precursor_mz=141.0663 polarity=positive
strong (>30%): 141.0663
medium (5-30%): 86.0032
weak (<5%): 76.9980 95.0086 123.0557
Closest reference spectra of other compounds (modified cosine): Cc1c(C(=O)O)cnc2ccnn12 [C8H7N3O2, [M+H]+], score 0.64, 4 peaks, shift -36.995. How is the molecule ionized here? [M+H]+. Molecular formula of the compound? C6H8N2O2. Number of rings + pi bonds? 4. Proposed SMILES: CCc1ncc(C(=O)O)[nH]1. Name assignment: 2-Ethyl-1H-imidazole-4-carboxylic acid. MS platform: Orbitrap ID-X. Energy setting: NCE 20%.
